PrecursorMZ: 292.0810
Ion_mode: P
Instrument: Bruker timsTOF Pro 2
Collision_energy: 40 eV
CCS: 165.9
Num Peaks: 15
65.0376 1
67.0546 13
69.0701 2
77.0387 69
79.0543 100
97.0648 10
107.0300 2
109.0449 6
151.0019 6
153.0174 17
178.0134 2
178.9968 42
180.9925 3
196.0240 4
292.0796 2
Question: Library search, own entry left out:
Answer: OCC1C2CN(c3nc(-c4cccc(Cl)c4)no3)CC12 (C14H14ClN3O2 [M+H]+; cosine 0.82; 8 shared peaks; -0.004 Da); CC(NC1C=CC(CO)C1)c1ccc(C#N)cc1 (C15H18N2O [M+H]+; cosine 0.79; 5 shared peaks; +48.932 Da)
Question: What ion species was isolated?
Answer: [M+H]+
Question: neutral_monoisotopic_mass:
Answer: 291.0729
Question: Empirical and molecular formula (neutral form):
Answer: C15H14FNO2S
Question: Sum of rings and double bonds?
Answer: 9
Question: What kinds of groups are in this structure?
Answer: amide, benzene ring, thiophene, aryl fluoride
Question: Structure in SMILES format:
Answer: O=C(NC1CC2CCC1O2)c1cc2cc(F)ccc2s1
